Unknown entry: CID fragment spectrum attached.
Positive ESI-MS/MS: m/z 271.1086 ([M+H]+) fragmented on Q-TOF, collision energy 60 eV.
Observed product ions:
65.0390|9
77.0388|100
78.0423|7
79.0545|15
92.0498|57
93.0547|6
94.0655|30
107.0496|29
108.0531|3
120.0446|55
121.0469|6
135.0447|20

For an [M+H]+ ion, the uncharged species has mass 271.1086 - 1.0073 = 270.1013 Da.
For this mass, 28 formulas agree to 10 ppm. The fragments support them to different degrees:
C12H15FN2O4 -1.0 ppm, 100%
C15H14N2O3 +3.3 ppm, 98%
C9H15N6O2P +7.1 ppm, 100%
C8H11FN8O2 +9.0 ppm, 100%
Coverage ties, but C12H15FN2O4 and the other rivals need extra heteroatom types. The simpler C15H14N2O3 is right (+3.3 ppm; RDBE 10).
Main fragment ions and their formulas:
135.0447 C8H7O2+, loss of C7H8N2O
120.0446 C7H6NO+, loss of C8H9NO2
107.0496 C7H7O+, loss of C8H8N2O2
94.0655 C6H8N+, loss of C9H7NO3
92.0498 C6H6N+, loss of C9H9NO3
79.0545 C6H7+, loss of C9H8N2O3
77.0388 C6H5+, loss of C9H10N2O3; phenyl
65.0390 C5H5+, loss of C10H10N2O3
Fragment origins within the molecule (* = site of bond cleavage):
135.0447 *C(=O)c1cc(C)ccc1O
120.0446 *c1ccc(C(N)=O)cc1
107.0496 *c1cc(C)ccc1O
94.0655 *Nc1ccc(*)cc1
Hence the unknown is Cc1ccc(O)c(C(=O)Nc2ccc(C(N)=O)cc2)c1, corresponding to C15H14N2O3.
